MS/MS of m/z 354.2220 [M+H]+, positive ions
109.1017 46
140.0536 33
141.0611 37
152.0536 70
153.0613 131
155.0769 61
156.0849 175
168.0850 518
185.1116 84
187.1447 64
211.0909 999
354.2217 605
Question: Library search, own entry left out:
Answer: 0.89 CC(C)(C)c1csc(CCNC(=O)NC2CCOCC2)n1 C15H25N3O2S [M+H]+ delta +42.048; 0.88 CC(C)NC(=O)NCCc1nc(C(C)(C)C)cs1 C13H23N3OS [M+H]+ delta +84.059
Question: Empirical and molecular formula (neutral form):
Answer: C18H31N3O2S
Question: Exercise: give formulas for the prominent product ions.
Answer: 211.0909 C10H15N2OS+, 187.1447 C9H19N2O2+, 185.1116 C9H17N2S+, 168.0850 C9H14NS+, 156.0849 C8H14NS+, 155.0769 C8H13NS+, 153.0613 C8H11NS+, 152.0536 C8H10NS+
Question: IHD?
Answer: 5
Question: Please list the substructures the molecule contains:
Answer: urea, thiazole
Question: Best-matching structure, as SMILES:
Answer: CC1(C)CC(NC(=O)NCCc2nc(C(C)(C)C)cs2)C(C)(C)O1
Question: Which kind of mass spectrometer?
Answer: Bruker timsTOF Pro 2
Question: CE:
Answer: 20/40/60 eV combined
Question: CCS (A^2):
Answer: 191.1
